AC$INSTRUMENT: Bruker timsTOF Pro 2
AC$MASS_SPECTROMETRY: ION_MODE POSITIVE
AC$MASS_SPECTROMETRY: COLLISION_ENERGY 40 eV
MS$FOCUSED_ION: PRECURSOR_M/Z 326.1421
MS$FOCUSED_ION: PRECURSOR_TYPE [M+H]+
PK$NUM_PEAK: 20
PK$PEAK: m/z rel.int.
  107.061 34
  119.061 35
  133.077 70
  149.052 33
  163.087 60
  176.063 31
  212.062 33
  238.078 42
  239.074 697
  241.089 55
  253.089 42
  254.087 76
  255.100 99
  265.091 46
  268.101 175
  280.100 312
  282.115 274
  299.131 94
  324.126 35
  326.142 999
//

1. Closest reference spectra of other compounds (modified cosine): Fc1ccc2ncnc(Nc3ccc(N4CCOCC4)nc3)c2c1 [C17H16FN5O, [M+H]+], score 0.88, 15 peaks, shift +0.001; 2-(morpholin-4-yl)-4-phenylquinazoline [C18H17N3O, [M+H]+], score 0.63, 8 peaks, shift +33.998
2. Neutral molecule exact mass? 325.1339
3. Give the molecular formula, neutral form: C17H16FN5O
4. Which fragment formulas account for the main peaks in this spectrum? 282.115 C15H13FN5+, 280.100 C15H11FN5+, 268.101 C14H11FN5+, 239.074 C13H8FN4+, 163.087 C9H11N2O+
5. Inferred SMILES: n1cc(Nc2ncnc3c(F)cccc23)ccc1N1CCOCC1
6. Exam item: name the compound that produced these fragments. 8-fluoro-N-[6-(morpholin-4-yl)pyridin-3-yl]quinazolin-4-amine
